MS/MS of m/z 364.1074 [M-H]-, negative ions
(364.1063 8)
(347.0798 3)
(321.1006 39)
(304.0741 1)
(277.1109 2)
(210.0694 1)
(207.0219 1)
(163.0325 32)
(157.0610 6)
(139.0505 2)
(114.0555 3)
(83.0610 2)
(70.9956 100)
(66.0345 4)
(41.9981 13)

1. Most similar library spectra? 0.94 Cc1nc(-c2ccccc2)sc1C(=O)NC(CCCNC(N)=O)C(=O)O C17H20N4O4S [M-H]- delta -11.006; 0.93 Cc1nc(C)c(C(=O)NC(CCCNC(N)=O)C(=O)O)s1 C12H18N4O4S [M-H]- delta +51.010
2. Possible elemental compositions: C12H17F2N5O6 (0.0 ppm), C15H19N5O4S (-3.0 ppm), C14H27Cl2F2NOS (-3.2 ppm), C15H16F5N3O2 (-4.4 ppm); 49 CHNOPSFCl formulas within 5 ppm
3. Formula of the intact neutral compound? C15H19N5O4S
4. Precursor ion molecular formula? C15H18N5O4S-
5. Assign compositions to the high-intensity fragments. 321.1006 C14H17N4O3S-; 163.0325 C8H7N2S-; 157.0610 C6H9N2O3-; 114.0555 C5H8NO2-; 66.0345 C4H4N-; 41.9981 CNO-
6. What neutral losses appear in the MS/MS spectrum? CHNO (isocyanic acid) to 321.1006
7. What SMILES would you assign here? Cc1nc(-n2cccc2)sc1C(=O)NC(CCCNC(N)=O)C(=O)O
8. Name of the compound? EiM08-09953
9. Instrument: Orbitrap ID-X, MSn scans merged into one pseudo-MS2
10. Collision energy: stepped or merged NCE 20/30/40/60
